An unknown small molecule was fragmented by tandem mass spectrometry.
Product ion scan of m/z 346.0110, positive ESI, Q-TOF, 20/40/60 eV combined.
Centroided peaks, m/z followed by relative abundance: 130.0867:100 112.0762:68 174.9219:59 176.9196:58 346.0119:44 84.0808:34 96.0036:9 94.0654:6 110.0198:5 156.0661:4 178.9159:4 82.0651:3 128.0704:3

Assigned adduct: [M+H]+. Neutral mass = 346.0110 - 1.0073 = 345.0037 Da.
The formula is C13H16BrNO3S (+0.9 ppm, RDBE 6).
Consistent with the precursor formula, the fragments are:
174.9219 C5H4BrS+, loss of C8H13NO3
130.0867 C6H12NO2+, loss of C7H5BrOS
112.0762 C6H10NO+, loss of C7H7BrO2S
110.0198 C6H6S+, loss of C7H11BrNO3
96.0036 C5H4S+, loss of C8H13BrNO3
94.0654 C6H8N+, loss of C7H9BrO3S
84.0808 C5H10N+, loss of C8H7BrO3S; tetrahydropyridinium (piperidine type)
Fragmentation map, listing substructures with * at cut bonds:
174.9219 *Cc1cc(Br)cs1
130.0867 *N1CCC(C(=O)O)CC1
110.0198 *CCc1cc(*)cs1
96.0036 *Cc1cc(*)cs1
Conclusion: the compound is O=C(O)C1CCN(C(=O)CCc2cc(Br)cs2)CC1, formula C13H16BrNO3S.
